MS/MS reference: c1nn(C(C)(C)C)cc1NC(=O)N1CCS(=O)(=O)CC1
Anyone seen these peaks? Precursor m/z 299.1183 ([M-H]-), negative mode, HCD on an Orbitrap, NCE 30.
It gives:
mz:41.9982 int:0.05; mz:63.9622 int:0.37; mz:64.9700 int:0.07; mz:108.0203 int:0.04; mz:134.0281 int:1.00; mz:138.1037 int:0.05; mz:181.1096 int:0.04; mz:207.1253 int:0.06
